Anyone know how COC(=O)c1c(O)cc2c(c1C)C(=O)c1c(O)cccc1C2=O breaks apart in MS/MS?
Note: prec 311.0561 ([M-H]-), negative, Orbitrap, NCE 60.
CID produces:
75.0085 (5), 195.0445 (22, C13H7O2-), 211.0395 (5, C13H7O3-), 223.0393 (45, C14H7O3-), 224.0471 (100, C14H8O3-), 225.0549 (15, C14H9O3-), 237.0549 (5, C15H9O3-), 251.0340 (16, C15H7O4-), 253.0496 (30, C15H9O4-), 255.0288 (13, C14H7O5-), 279.0287 (13, C16H7O5-), 283.0601 (8, C16H11O5-)
